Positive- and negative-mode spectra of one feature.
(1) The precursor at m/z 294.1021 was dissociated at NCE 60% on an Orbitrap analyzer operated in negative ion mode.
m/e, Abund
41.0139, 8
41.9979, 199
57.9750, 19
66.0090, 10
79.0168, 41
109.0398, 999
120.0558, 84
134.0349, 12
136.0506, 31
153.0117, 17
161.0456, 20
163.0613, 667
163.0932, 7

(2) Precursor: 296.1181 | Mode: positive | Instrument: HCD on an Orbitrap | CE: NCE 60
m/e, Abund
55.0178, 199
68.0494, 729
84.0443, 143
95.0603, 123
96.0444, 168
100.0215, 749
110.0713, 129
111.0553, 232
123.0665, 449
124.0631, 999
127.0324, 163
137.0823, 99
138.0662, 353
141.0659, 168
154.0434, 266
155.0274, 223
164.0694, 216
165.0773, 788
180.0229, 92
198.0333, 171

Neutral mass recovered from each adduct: 295.1094 from 294.1021 as [M-H]-; 295.1108 from 296.1181 as [M+H]+.
1. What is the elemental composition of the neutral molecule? C12H17N5O2S
2. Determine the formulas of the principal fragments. from the [M+H]+ precursor, 155.0274 C6H7N2OS+, 154.0434 C6H8N3S+, 138.0662 C6H8N3O+, 124.0631 C6H8N2O+, 111.0553 C5H7N2O+
3. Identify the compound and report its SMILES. COC(C)(C)c1nsc(NCc2nc(C)cc(=O)[nH]2)n1
